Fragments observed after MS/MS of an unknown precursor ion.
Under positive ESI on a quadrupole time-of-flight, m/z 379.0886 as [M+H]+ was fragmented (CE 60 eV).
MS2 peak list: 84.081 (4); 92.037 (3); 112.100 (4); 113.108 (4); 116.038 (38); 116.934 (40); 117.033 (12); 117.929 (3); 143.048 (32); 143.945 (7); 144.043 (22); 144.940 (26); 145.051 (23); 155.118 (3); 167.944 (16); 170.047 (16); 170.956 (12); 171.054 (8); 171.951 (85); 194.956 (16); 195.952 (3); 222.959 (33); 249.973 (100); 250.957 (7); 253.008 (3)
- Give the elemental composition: C15H19BrN6O
- Structure, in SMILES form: CC1CN(C)CC(C)N1C(=O)c1ccc(-n2cc(Br)cn2)nn1
